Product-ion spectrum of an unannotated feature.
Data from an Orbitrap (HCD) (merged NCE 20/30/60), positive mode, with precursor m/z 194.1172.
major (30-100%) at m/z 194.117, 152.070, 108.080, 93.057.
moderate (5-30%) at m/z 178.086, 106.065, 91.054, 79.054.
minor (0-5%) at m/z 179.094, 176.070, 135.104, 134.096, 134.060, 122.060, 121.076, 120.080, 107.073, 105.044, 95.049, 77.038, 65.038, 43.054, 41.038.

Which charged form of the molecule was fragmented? [M+H]+. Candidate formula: C11H15NO2. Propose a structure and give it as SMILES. Cc1c(NC(C)C)cccc1C(=O)O.
